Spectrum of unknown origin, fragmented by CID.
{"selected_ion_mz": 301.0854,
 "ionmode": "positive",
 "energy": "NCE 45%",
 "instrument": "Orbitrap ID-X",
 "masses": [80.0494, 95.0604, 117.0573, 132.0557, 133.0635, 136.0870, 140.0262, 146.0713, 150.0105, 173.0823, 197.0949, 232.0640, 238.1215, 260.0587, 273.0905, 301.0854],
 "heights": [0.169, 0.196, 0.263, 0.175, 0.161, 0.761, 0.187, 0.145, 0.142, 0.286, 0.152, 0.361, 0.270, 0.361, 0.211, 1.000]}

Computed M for [M+H]+: 301.0854 - 1.0073 = 300.0781
Elemental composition C15H13ClN4O (+1.1 ppm, RDBE 11), picked from 28 formulas within 5 ppm.
Which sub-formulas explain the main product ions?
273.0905 C14H14ClN4+, loss of carbon monoxide (CO)
238.1215 C14H14N4+, loss of CClO
173.0823 C9H9N4+, loss of C6H5ClO
95.0604 C5H7N2+, loss of C10H7ClN2O
80.0494 C5H6N+, loss of C10H8ClN3O
Cleavage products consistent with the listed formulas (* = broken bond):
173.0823 *c1nccnc1-n1nc(C)cc1C
95.0604 *n1nc(C)cc1C
Pretty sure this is 2-(4-chlorophenoxy)-3-(3,5-dimethyl-1H-pyrazol-1-yl)pyrazine, C15H13ClN4O, SMILES Cc1cc(C)n(-c2nccnc2Oc2ccc(Cl)cc2)n1.
